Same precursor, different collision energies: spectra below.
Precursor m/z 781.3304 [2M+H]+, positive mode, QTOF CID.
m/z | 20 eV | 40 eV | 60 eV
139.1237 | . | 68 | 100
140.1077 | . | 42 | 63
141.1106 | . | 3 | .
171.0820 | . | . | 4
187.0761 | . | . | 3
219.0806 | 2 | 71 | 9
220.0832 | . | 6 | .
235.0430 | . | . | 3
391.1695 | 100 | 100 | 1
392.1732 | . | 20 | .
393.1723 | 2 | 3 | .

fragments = 140.1077 C8H14NO+; 139.1237 C8H15N2+
formula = C20H26N2O4S
smiles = CCOc1ccc(S(=O)(=O)NCC(C)N2CCCCC2=O)c2ccccc12
